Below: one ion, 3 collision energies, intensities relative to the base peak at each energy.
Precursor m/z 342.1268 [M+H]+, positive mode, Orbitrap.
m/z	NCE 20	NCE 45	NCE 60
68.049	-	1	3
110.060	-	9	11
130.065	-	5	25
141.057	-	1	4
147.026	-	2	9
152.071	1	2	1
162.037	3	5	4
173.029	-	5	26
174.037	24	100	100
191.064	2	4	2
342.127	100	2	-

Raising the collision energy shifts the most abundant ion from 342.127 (C18H20N3O2S+) to 174.037 (C10H8NS+).
Give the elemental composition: C18H19N3O2S
Give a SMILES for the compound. Cc1noc(C)c1CCC(=O)NCc1cccnc1-c1cccs1
